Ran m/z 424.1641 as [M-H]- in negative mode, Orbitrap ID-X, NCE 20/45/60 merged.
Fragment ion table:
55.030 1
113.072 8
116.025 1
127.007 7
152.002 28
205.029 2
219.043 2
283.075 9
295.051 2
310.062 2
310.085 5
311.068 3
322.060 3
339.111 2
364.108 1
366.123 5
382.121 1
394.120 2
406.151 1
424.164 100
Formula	C21H24ClN7O
Name	Vps34-IN-1
Smiles	CC(C)(O)CNc1ncc(-c2ccnc(Nc3ccnc(Cl)c3)n2)c(CC2CC2)n1
